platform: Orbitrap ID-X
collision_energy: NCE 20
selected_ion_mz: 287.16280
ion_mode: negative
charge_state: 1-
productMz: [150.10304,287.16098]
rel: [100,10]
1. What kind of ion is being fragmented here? [M-H]-
2. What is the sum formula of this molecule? C14H20N6O
3. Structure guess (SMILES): Cn1cc(CNC(=O)Nc2cnc(C(C)(C)C)nc2)cn1
